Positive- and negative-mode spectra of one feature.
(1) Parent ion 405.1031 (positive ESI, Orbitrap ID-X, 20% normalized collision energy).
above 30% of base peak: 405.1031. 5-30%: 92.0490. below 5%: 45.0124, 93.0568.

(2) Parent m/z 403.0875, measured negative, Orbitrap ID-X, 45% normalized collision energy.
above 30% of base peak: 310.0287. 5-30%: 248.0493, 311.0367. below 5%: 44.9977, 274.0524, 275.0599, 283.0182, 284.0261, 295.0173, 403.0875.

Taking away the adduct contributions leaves 404.0958 from 405.1031 as [M+H]+; 404.0948 from 403.0875 as [M-H]-.
1. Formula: C21H14ClFN6
2. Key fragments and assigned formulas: from the [M+H]+ precursor, 92.0490 C6H6N+
3. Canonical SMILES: c1ncccc1CNc1cc2c(Nc3ccc(F)c(Cl)c3)c(C#N)cnc2cn1
4. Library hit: Tpl2 Kinase Inhibitor
